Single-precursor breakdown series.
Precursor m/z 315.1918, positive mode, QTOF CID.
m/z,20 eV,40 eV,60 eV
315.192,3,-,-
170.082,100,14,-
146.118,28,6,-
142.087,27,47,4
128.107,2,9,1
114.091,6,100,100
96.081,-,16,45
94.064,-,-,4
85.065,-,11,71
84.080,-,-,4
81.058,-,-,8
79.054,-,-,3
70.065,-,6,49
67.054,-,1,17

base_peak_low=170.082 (C8H12NO3+); base_peak_high=114.091 (C6H12NO+)
ADDUCT	[M+H]+
FORMULA	C15H26N2O5
SMILES	COCC1(O)CCN(C(=O)CN2CCCCC(O)C2=O)CC1
NAME	3-hydroxy-1-{2-[4-hydroxy-4-(methoxymethyl)piperidin-1-yl]-2-oxoethyl}azepan-2-one
